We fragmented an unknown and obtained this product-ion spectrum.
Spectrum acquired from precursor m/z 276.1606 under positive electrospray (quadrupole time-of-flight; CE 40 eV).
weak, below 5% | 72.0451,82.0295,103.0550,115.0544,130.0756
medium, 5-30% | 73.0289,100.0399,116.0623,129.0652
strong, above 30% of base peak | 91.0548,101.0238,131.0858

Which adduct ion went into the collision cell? [M+H]+
Dominant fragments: 131.0858 C10H11+, 101.0238 C4H5O3+, 91.0548 C7H7+
What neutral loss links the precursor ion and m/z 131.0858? C6H11NO3
Telltale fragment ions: 91.0548 = benzyl/tropylium
Anyone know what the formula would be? C16H21NO3
List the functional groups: ester; amide; benzene ring
Give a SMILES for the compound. CCOC(=O)CCC(=O)NC1(C)Cc2ccccc2C1
Identify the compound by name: ethyl 3-[(2-methyl-2,3-dihydro-1H-inden-2-yl)carbamoyl]propanoate
